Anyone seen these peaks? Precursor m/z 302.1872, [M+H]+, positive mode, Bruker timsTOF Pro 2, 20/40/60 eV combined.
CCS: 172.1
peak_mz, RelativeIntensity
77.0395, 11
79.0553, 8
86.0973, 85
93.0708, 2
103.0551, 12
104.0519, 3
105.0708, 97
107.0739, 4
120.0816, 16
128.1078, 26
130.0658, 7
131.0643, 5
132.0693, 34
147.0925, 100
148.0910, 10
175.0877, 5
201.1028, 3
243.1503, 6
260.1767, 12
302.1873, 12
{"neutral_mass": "301.1790", "candidate_formulas": "C14H24FN3O3 (-0.8 ppm), C15H28NO3P (-2.5 ppm), C8H25FN7O2P (+2.6 ppm), C17H23N3O2 (+3.0 ppm), C14H27ClF3N (+5.0 ppm); 16 CHNOPSFCl formulas within 10 ppm", "formula": "C17H23N3O2", "fragments": "147.0925 C9H11N2+; 105.0708 C8H9+; 86.0973 C5H12N+", "groups": "amide; benzene ring", "smiles": "C(CC(C)C)(NC(C)=O)c1nc(Cc2ccccc2C)no1"}
